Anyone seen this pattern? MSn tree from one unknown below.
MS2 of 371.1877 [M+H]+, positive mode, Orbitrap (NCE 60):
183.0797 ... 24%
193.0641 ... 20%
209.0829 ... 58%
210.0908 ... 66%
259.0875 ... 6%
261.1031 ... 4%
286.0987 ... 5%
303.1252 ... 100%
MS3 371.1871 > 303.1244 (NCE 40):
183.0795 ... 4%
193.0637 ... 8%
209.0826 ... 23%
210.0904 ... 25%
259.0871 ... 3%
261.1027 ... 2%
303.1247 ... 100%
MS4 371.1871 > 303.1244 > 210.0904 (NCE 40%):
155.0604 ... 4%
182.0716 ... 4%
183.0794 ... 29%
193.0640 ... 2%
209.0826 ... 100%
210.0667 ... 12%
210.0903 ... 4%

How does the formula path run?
C23H23N4O+ -(C5H8)-> C18H15N4O+
1. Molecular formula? C23H22N4O
2. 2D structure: Nc1ncnc2c1c(-c1ccc(Oc3ccccc3)cc1)cn2C1CCCC1
